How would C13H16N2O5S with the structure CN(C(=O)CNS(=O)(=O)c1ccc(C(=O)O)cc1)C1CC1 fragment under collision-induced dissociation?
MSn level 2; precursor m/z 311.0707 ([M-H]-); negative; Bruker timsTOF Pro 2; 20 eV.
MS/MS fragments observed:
+++, above 30% of base peak: 141.001, 227.049, 267.081, 311.070.
CCS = 175.5
